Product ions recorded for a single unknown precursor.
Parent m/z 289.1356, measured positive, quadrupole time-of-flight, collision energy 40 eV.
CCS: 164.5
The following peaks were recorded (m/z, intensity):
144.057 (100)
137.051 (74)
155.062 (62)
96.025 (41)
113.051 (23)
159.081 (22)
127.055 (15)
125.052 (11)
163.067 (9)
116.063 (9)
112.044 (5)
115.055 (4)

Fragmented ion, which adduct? [M+H]+
Based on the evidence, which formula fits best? C16H17FN2O2
Annotation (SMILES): COc1cccc(C2CC(O)CN2c2ccc(F)cn2)c1
What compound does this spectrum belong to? 1-(5-fluoropyridin-2-yl)-5-(3-methoxyphenyl)pyrrolidin-3-ol
